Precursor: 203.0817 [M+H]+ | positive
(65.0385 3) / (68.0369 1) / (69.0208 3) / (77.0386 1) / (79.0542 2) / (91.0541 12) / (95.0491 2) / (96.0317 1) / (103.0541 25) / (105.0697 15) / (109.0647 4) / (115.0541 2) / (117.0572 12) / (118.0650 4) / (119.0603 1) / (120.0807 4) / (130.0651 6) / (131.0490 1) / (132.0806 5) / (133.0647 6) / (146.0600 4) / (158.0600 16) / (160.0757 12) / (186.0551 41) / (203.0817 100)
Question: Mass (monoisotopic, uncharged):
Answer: 202.0742
Question: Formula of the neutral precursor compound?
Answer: C11H10N2O2
Question: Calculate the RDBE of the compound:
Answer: 8
Question: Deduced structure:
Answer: Cc1cccc(Oc2cnc(=O)[nH]c2)c1
Question: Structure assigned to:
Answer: Tolimidone
Question: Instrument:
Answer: Orbitrap ID-X
Question: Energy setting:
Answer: stepped or merged NCE 20/45/60
